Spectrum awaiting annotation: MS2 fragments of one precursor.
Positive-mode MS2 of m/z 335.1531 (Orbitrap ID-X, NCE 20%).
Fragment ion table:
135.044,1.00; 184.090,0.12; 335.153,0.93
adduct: [M+H]+
neutral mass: 334.1463
precursor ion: C16H23N4O2S+
fragments: 184.090 C8H14N3S+; 135.044 C8H7O2+
diagnostic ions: 135.044 = methylenedioxybenzyl or methoxybenzoyl
formula: C16H22N4O2S
rdbe: 8
groups: amide; methoxy; thioether; benzene ring
smiles: CCCCn1c(CNC(=O)c2ccc(OC)cc2)nnc1SC
